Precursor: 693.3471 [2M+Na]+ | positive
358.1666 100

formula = C16H25N5OS
instrument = Bruker timsTOF Pro 2
collision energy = 20 eV
ccs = 267.6
